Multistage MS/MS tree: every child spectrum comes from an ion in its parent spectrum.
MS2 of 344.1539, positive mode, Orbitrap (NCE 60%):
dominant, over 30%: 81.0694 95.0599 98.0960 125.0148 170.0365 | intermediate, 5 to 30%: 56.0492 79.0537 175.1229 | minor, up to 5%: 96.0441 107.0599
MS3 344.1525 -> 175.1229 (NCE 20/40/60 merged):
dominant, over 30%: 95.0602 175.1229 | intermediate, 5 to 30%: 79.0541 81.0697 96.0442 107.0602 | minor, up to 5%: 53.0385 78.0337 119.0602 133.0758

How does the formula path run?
C17H22N5OS+ -(C6H7N3OS)-> C11H15N2+
ADDUCT: [M+NH4]+
FORMULA: C17H18N4OS
SMILES: N#Cc1cccnc1N1CCC(CNC(=O)c2cccs2)CC1
